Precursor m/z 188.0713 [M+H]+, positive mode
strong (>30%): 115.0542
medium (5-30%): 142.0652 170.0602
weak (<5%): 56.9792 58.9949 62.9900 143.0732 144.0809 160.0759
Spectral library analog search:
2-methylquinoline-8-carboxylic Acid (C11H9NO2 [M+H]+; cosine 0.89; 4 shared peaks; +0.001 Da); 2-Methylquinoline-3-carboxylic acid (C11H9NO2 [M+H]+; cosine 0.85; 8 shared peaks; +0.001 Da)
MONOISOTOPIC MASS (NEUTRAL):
187.0633
Elemental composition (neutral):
C11H9NO2
Give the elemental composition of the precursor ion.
C11H10NO2+
Annotated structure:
Cc1c(C(=O)O)cnc2ccccc12
Give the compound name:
4-methylquinoline-3-carboxylic acid
Instrument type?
Orbitrap ID-X
CE:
NCE 60
